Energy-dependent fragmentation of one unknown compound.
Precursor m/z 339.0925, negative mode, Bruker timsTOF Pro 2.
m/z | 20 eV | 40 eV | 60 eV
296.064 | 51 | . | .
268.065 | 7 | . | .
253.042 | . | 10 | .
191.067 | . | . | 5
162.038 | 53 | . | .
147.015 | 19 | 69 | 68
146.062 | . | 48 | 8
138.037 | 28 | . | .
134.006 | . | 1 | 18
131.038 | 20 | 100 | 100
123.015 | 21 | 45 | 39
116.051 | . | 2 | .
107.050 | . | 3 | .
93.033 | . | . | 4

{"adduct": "[M-H]-", "fragments": "147.015 C8H5NS-; 138.037 C7H8NS-; 134.006 C7H4NS-; 123.015 C6H5NS-", "formula": "C17H16N4O2S", "smiles": "COc1cccc(-n2cc(C(=O)Nc3ccc(SC)cc3)nn2)c1"}
